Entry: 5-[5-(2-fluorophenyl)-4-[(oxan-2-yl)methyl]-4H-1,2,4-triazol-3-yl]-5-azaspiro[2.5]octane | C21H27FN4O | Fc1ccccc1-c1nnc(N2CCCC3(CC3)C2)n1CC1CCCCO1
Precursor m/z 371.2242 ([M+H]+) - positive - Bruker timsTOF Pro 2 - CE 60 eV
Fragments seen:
- picco 79.0544: 44 C6H7+
- picco 81.0700: 53 C6H9+
- picco 122.0401: 16
- picco 162.0469: 14 C8H5FN3+
- picco 179.0727: 24
- picco 189.0572: 14 C9H6FN4+
- picco 191.0730: 100 C9H8FN4+
- picco 205.0888: 23 C10H10FN4+
- picco 229.0885: 15 C12H10FN4+
- picco 231.1042: 22 C12H12FN4+
- picco 243.1040: 18 C13H12FN4+
- picco 245.1202: 32 C13H14FN4+
